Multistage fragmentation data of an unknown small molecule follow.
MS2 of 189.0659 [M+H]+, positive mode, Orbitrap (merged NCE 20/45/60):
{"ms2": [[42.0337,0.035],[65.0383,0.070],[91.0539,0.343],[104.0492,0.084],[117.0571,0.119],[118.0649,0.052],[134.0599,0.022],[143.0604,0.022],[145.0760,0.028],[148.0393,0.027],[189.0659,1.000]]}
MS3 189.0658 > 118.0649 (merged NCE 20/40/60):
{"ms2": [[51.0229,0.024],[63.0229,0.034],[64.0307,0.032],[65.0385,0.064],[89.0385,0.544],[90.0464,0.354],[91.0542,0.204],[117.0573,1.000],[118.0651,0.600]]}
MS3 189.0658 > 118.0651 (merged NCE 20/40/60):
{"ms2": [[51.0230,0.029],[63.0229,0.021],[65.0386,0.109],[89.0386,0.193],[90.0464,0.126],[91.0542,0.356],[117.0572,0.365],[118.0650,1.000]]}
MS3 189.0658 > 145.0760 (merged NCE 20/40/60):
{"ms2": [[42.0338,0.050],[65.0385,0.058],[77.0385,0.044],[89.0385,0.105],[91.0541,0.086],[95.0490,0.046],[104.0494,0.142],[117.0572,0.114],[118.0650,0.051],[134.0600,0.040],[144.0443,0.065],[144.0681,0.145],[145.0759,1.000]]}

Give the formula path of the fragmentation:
C10H9N2O2+ -(CO2)-> C9H9N2+
Q: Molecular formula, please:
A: C10H8N2O2
Q: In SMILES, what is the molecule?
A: O=C(O)c1ccc(-n2ccnc2)cc1
Q: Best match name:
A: 4-(1H-Imidazol-1-yl)benzoic acid
